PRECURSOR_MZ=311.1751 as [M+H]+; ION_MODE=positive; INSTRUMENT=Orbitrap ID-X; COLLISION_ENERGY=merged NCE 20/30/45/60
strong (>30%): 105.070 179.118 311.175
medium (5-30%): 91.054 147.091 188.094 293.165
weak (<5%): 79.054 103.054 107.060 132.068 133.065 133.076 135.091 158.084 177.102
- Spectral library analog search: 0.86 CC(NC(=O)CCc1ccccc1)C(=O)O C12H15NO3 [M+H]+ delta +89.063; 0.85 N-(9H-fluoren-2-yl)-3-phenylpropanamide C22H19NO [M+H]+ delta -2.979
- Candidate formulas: C19H22N2O2 (-1.0 ppm), C10H24FN6O2P (-1.3 ppm), C12H19FN8O (+4.0 ppm); 13 CHNOPSFCl formulas within 5 ppm
- Identify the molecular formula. C19H22N2O2
- Write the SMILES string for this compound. O=C(CCc1ccccc1)Nc1ccccc1N1CCOCC1
- Name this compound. N-(2-morpholin-4-ylphenyl)-3-phenylpropanamide
